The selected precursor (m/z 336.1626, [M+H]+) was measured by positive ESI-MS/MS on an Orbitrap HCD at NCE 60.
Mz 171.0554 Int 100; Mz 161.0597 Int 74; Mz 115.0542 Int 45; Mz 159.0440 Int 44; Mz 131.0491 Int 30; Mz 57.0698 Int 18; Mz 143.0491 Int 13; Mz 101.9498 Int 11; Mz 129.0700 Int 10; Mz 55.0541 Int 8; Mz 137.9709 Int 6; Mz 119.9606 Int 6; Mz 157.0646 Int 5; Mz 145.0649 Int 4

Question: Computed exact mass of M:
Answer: 335.1555
Question: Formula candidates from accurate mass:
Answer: C18H25NO3S (-0.6 ppm), C12H24F3NO6 (-0.7 ppm), C8H21ClF3N9 (-2.2 ppm), C11H25N7OS2 (-2.6 ppm); 18 CHNOPSFCl formulas within 5 ppm
Question: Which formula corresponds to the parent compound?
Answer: C18H25NO3S
Question: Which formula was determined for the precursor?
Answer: C18H26NO3S+
Question: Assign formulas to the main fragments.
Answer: 157.0646 C11H9O+, 145.0649 C10H9O+, 143.0491 C10H7O+, 129.0700 C10H9+, 115.0542 C9H7+, 57.0698 C4H9+, 55.0541 C4H7+
Question: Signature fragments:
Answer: 57.0698 = butyl cation
Question: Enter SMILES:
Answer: CCCCOc1ccc2cc(S(=O)(=O)NCC(C)C)ccc2c1
